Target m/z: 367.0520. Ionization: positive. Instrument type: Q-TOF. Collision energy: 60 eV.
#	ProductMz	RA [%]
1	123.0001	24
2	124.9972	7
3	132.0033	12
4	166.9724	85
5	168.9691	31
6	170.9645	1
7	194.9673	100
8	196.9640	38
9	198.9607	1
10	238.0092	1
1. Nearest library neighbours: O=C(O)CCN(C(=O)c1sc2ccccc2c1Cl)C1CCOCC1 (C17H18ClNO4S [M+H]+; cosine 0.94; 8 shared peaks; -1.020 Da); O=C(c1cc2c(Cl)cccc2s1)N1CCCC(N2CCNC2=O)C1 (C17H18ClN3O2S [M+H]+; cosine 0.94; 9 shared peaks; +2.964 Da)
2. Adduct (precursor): [M+H]+
3. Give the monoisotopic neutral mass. 366.0441
4. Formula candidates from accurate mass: C16H15ClN2O4S (+1.7 ppm), C12H5F3N8O3 (+2.9 ppm), C17H8ClFN6O (+4.1 ppm), C12H16ClF4O4P (+9.9 ppm); 171 CHNOPSFCl formulas within 10 ppm
5. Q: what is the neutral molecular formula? C16H15ClN2O4S
6. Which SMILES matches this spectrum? COC(=O)CC1C(=O)NCCN1C(=O)c1sc2ccccc2c1Cl
